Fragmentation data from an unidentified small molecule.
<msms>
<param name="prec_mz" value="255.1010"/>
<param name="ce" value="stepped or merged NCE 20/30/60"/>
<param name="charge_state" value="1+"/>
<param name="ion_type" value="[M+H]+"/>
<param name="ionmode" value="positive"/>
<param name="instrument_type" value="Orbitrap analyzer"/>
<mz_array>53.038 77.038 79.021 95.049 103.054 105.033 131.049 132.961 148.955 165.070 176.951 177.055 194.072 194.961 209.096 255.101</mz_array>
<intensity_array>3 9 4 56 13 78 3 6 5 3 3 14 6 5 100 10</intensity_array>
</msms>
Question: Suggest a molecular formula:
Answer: C16H14O3
Question: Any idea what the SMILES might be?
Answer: CC(C(=O)O)c1cccc(C(=O)c2ccccc2)c1
